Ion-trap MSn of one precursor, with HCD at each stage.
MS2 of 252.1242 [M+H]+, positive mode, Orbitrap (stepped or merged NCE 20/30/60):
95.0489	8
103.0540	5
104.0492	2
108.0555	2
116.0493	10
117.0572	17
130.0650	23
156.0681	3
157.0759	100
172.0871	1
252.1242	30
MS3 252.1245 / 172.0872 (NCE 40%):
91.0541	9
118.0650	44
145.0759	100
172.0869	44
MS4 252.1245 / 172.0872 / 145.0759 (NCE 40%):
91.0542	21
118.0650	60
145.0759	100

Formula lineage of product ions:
C14H14N5+, minus C4H4N2 gives C10H10N3+, minus CHN gives C9H9N2+
MolecularFormula: C14H13N5. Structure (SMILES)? c1ccc(-n2ccc(CNc3cnccn3)n2)cc1.
